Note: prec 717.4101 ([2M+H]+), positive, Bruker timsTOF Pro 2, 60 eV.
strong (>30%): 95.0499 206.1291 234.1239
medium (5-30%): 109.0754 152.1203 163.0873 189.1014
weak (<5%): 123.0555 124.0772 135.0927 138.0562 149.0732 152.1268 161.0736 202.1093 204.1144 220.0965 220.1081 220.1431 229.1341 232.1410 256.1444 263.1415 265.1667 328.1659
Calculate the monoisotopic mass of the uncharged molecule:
358.2005
Molecular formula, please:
C19H26N4O3
Formula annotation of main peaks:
163.0873 C9H11N2O+, 152.1203 C8H14N3+, 149.0732 C8H9N2O+, 138.0562 C7H8NO2+, 124.0772 C7H10NO+, 95.0499 C6H7O+
Give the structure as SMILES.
CCN1C(=O)CC(C(=O)N(C)Cc2occc2C)C1c1cnn(C)c1C
